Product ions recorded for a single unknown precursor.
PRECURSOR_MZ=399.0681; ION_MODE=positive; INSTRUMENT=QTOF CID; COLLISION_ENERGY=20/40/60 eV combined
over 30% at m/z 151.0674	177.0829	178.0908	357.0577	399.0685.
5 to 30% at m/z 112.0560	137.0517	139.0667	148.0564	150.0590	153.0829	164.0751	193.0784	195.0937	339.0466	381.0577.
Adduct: [M+H]+
Formula: C18H17Cl2FN2O3
Smiles: O=C1CCN(CC(O)COc2c(Cl)cccc2Cl)c2ccc(F)cc2N1
